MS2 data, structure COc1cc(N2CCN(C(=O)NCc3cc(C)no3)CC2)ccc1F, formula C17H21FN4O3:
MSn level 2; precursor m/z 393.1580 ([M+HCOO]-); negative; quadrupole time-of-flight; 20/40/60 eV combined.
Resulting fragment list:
96.0086 (7.0)
137.0361 (4.5) = C6H5N2O2-
209.1089 (31.5)
347.1518 (100.0) = C17H20FN4O3-
Ion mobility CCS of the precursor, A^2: 192.0
